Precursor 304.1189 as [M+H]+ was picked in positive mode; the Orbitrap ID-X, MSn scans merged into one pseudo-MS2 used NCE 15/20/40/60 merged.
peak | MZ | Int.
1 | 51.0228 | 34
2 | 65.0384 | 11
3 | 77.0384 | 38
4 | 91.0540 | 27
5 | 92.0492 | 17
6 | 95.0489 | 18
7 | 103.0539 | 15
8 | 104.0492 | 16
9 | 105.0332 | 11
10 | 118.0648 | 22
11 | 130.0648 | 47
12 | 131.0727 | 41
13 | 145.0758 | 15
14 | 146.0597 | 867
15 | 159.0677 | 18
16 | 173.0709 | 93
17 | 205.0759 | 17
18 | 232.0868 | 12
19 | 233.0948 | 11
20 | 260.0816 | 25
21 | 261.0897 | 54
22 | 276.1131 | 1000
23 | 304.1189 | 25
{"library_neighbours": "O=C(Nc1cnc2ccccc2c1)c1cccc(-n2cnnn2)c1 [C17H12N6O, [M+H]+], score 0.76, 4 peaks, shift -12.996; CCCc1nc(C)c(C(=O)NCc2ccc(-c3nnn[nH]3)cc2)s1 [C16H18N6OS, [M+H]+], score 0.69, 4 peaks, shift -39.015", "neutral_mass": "303.1120", "candidate_formulas": "C9H17N7O3S (+0.9 ppm), C17H13N5O (-1.3 ppm), C11H18ClF4N3 (-3.0 ppm), C12H13F4N5 (+3.0 ppm), C16H17NO5 (+3.1 ppm); 17 CHNOPSFCl formulas within 5 ppm", "formula": "C17H13N5O", "fragments": "146.0597 C9H8NO+; 131.0727 C9H9N+; 130.0648 C9H8N+; 77.0384 C6H5+", "smiles": "Cn1cc(-c2nnnn2-c2ccccc2)c(=O)c2ccccc21"}
